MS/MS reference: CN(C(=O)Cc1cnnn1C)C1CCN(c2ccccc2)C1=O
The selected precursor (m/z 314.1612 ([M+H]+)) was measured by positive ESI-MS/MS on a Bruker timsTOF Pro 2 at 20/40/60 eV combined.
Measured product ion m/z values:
286.1554 100
124.0515 30 C5H6N3O+
96.0453 24 C5H6NO+
314.1612 19 C16H20N5O2+
191.1190 16 C11H15N2O+
106.0659 14 C7H8N+
127.0877 4 C6H11N2O+
125.0719 3 C6H9N2O+
160.0772 3 C10H10NO+
82.0293 2 C4H4NO+
203.1185 2 C12H15N2O+
77.0391 2 C6H5+
